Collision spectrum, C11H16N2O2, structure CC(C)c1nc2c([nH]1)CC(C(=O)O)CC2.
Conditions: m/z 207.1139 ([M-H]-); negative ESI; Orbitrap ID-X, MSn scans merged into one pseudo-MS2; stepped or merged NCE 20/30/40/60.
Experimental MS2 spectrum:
LARGE: m/z 163.1238 135.0927 207.1136
MEDIUM: m/z 122.0848 44.9979
